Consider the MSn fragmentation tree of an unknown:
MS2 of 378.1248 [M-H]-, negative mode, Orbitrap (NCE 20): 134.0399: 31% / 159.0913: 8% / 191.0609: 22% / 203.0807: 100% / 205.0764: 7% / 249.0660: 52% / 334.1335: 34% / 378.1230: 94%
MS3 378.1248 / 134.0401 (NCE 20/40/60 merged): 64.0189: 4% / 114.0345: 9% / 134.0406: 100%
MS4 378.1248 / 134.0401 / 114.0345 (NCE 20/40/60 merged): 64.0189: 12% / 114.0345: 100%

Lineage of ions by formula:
C21H17FN3O3-, minus C13H12N2O3 gives C8H5FN-, minus FH gives C8H4N-
- State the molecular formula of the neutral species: C21H18FN3O3
- Predicted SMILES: O=C(Cn1ccc2ccc(F)cc21)NC(Cc1c[nH]c2ccccc12)C(=O)O
